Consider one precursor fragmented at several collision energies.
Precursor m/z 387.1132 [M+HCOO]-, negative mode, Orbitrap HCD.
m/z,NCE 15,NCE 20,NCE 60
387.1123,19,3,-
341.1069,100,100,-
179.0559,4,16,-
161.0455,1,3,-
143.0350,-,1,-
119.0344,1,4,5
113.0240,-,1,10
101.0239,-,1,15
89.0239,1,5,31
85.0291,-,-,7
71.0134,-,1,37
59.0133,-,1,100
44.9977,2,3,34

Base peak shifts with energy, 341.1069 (C12H21O11-) first, then 59.0133 (C2H3O2-) at the top of the ramp.
1. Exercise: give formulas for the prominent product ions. 341.1069 C12H21O11-; 179.0559 C6H11O6-; 101.0239 C4H5O3-; 89.0239 C3H5O3-; 71.0134 C3H3O2-; 59.0133 C2H3O2-; 44.9977 CHO2-
2. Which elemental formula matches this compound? C12H22O11
3. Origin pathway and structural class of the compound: Carbohydrates > Saccharides > Disaccharides
4. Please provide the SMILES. OCC1OC(OC2OC(CO)C(O)C(O)C2O)C(O)C(O)C1O
5. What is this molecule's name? trehalose
6. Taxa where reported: Caenorhabditis elegans, Streptomyces coelicolor, Streptomyces albidoflavus, Phellinus igniarius and 3 more
